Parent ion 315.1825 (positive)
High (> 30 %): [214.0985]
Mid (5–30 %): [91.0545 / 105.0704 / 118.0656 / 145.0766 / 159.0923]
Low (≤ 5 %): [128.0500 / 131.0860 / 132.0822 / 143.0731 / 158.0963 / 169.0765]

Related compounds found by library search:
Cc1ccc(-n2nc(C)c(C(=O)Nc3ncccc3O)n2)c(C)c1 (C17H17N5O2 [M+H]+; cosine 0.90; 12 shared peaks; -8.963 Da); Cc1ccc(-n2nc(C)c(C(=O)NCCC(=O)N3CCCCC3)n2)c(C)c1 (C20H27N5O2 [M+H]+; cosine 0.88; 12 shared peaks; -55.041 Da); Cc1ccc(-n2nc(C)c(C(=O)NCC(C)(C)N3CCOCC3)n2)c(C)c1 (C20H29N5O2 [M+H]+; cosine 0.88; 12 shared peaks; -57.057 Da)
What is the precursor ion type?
[M+H]+
So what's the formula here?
C17H22N4O2
Functional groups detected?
amide, benzene ring, morpholine
Proposed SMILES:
c1(C)cc(C)ccc1-n1nc(C)c(C(=O)N2CCOCC2C)n1
Instrument:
Bruker timsTOF Pro 2
Which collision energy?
40 eV
CCS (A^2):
178.6
